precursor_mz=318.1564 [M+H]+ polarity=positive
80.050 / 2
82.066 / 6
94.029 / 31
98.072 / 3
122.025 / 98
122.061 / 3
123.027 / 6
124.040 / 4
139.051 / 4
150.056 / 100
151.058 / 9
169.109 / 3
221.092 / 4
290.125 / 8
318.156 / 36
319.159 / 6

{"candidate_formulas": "C15H19N5O3 (+1.1 ppm), C9H25Cl2N7O (-2.0 ppm), C15H19F4N3 (-7.5 ppm), C11H25ClFN3O4 (-8.3 ppm), C10H25F2N5S2 (-8.9 ppm); 31 CHNOPSFCl formulas within 10 ppm", "formula": "C15H19N5O3", "precursor_ion": "C15H20N5O3+", "fragments": "150.056 C8H8NO2+, 122.025 C6H4NO2+, 94.029 C5H4NO+", "groups": "amide; alcohol; pyridine; pyrrolidine", "smiles": "CCOc1ncccc1C(=O)N1CCC(O)(Cn2ccnn2)C1", "instrument": "Bruker timsTOF Pro 2", "collision_energy": "stepped 20/40/60 eV", "ccs": "169.0"}
